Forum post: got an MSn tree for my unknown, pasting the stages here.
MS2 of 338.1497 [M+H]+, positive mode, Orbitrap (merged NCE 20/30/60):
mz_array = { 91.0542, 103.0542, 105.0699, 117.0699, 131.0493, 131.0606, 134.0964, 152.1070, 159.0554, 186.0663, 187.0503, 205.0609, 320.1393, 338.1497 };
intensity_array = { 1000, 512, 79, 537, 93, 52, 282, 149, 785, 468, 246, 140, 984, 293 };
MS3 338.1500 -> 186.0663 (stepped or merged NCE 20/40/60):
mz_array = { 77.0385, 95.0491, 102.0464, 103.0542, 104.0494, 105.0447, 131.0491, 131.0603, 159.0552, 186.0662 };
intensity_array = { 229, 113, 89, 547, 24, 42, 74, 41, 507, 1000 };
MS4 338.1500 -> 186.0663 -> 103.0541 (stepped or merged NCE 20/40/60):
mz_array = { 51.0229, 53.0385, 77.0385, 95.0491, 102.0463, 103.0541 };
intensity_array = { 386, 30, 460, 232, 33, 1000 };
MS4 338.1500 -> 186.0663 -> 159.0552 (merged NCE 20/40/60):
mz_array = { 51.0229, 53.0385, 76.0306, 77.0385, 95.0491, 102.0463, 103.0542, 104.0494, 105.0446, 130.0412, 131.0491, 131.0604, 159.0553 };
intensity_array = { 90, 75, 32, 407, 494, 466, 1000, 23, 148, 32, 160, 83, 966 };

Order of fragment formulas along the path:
C19H20N3O3+ -(C9H12O2)-> C10H8N3O+ -(C2HN3O)-> C8H7+
C19H20N3O3+ -(C9H12O2)-> C10H8N3O+ -(CHN)-> C9H7N2O+
formula: C19H19N3O3
smiles: O=C(Cc1n[nH]c(=O)c2ccccc12)NC(CO)Cc1ccccc1
